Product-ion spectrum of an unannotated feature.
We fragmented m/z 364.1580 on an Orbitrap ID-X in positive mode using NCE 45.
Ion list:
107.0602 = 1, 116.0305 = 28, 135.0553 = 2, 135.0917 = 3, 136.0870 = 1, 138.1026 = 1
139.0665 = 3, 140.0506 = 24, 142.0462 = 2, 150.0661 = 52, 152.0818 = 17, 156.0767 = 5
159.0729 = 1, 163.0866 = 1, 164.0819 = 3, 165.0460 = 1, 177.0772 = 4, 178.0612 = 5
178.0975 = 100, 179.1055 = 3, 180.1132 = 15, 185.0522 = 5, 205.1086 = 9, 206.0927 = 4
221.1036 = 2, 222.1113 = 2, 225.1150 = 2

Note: [M+H]+ assumed; M = 364.1580 - 1.0073 = 363.1507 Da.
Accurate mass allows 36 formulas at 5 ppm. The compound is C17H19F2N5O2 (+0.1 ppm, 10 rings plus double bonds).
Top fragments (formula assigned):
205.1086 C10H13N4O+, loss of C7H7F2NO
185.0522 C8H7F2N2O+, loss of C9H13N3O
180.1132 C9H14N3O+, loss of C8H6F2N2O
178.0975 C9H12N3O+, loss of C8H8F2N2O
152.0818 C7H10N3O+, loss of C10H10F2N2O
150.0661 C7H8N3O+, loss of C10H12F2N2O
116.0305 C5H4F2N+, loss of C12H16N4O2
The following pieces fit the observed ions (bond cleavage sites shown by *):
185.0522 *C(=O)NC(C)c1c(F)cncc1F
180.1132 *N1CCc2nn(CC)c(=O)cc2C1
178.0975 *N1CCc2nn(CC)c(=O)cc2C1
152.0818 *N1CCc2nn(*)c(=O)cc2C1
Note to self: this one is CCn1nc2c(cc1=O)CN(C(=O)NC(C)c1c(F)cncc1F)CC2, C17H19F2N5O2.
